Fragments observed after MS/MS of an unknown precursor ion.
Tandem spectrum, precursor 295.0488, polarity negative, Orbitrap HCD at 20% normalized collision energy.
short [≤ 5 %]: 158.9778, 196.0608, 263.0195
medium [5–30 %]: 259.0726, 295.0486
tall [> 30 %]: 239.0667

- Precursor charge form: [M+Cl]-
- What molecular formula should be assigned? C10H13FN2O5
- Identify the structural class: Pyrimidine nucleosides / Pyrimidine 2-deoxyribonucleosides
- Functional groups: alcohol, pyrimidine
- Please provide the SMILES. CC1(F)C(O)C(CO)OC1n1ccc(=O)[nH]c1=O
